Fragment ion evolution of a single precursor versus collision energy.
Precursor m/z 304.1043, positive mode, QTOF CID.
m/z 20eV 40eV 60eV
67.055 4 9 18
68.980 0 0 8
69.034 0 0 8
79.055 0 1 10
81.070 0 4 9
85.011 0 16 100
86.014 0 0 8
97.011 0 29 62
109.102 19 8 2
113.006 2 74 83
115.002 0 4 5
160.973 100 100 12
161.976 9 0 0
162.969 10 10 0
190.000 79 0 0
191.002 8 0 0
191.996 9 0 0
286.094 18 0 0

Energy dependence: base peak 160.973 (C5H5O2S2+) at low CE -> 85.011 (C4H5S+) at high CE.
1. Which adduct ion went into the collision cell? [M+H]+
2. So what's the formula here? C13H21NO3S2
3. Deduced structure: N(CC1(CO)CCCCC1)S(=O)(=O)c1ccc(C)s1
